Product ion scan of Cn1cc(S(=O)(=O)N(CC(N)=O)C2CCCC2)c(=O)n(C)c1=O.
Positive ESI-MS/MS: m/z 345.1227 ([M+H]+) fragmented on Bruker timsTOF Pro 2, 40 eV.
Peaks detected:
232.039   15 C7H10N3O4S+,
221.023   4,
205.010   7,
203.013   100 C6H7N2O4S+,
187.018   3 C6H7N2O3S+,
155.046   5,
141.067   6 C6H9N2O2+,
127.051   6 C5H7N2O2+
Ion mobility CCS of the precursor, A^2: 174.8
